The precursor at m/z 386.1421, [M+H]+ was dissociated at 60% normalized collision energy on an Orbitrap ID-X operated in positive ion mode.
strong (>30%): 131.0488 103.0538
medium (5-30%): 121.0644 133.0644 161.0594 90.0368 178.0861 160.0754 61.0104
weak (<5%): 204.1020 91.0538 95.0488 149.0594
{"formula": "C21H23NO4S", "smiles": "COc1ccccc1CC(=O)N1CCSC(c2ccc3c(c2)OCO3)CC1"}
